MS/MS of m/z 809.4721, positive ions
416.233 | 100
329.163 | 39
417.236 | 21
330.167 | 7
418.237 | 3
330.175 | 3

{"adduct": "[2M+Na]+", "neutral_mass": "393.2416", "formula": "C24H31N3O2", "fragments": "329.163 C20H22N2NaO+", "groups": "lactam; tertiary amine; aniline nitrogen; benzene ring; morpholine", "smiles": "Cc1cc(C)c(N2CCC(Nc3ccccc3CN3CCOCC3)C2=O)c(C)c1", "instrument": "Bruker timsTOF Pro 2", "collision_energy": "60 eV", "ccs": "268.8"}
